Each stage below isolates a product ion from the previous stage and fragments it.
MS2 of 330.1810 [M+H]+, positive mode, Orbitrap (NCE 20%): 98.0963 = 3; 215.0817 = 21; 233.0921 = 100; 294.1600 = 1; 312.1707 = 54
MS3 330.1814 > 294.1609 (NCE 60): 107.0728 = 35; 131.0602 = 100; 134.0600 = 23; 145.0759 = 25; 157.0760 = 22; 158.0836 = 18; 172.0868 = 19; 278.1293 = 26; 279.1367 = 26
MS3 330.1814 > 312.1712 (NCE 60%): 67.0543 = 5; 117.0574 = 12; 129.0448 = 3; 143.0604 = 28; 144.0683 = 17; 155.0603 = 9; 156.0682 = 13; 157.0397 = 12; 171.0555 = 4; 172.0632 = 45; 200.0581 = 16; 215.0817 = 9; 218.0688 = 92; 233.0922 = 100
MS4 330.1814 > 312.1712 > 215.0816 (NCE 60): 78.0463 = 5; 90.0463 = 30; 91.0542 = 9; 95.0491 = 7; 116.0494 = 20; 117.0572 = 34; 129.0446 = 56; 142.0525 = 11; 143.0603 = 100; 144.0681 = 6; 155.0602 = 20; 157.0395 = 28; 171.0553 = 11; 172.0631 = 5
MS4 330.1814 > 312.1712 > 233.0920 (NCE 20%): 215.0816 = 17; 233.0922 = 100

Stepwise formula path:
C18H24N3O3+ -(H4O2)-> C18H20N3O+
C18H24N3O3+ -(H2O)-> C18H22N3O2+ -(C6H11N)-> C12H11N2O2+
formula	C18H23N3O3
smiles	COc1ccc(C)cc1-n1ccc(C(=O)N(C)CC(O)C2CC2)n1
name	N-(2-cyclopropyl-2-hydroxyethyl)-1-(2-methoxy-5-methylphenyl)-N-methyl-1H-pyrazole-3-carboxamide
